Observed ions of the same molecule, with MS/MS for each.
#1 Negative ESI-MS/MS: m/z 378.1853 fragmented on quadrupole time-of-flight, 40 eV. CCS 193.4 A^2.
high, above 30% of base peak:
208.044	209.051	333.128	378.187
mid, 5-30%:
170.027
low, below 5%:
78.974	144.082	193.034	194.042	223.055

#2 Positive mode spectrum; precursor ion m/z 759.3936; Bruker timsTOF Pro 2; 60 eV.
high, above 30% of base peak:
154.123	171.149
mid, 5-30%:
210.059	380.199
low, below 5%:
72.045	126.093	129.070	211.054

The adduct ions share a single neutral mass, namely 379.1926 from 378.1853 as [M-H]-; 379.1932 from 759.3936 as [2M+H]+.
FORMULA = C19H29N3O3S
FRAGMENTS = from the [M-H]- precursor, 333.128 C17H21N2O3S-; 209.051 C10H11NO2S-; 208.044 C10H10NO2S-; 170.027 C7H8NO2S-; 78.974 HNO2S-
SMILES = CN(C)C(=O)C1CCCC(NC2CCCc3ccc(S(N)(=O)=O)cc32)C1
